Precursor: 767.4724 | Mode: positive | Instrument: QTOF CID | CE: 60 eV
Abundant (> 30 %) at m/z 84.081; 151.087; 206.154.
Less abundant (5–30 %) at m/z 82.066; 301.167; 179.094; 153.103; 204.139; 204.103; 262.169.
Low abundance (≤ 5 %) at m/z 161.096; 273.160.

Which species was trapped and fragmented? [2M+H]+. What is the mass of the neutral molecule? 383.2321. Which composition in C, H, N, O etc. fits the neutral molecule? C21H29N5O2. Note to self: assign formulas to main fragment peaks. 301.167 C16H21N4O2+, 206.154 C13H20NO+, 204.139 C13H18NO+, 204.103 C12H14NO2+, 179.094 C8H11N4O+, 161.096 C11H13O+, 84.081 C5H10N+, 82.066 C5H8N+. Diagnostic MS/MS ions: 84.081 = tetrahydropyridinium (piperidine type). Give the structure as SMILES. Cc1cccc(C)c1OC1CCN(C(=O)c2cn(C3CCNCC3)nn2)CC1.
